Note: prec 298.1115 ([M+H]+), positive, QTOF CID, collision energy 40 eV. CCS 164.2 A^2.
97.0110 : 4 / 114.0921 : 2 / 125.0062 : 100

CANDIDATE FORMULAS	C13H17FN3O2P (-0.1 ppm), C14H19NO4S (+2.5 ppm), C16H21Cl2N (-3.0 ppm), C6H15F4N5O4 (-6.0 ppm), C12H22ClFNO2P (-6.2 ppm); 30 CHNOPSFCl formulas within 10 ppm
FORMULA	C14H19NO4S
PRECURSOR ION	C14H20NO4S+
SMILES	C1CCC(CN(CCC(=O)O)C(=O)c2ccc(C)s2)O1
NAME	3-[1-(5-methylthiophen-2-yl)-N-[(oxolan-2-yl)methyl]formamido]propanoic acid
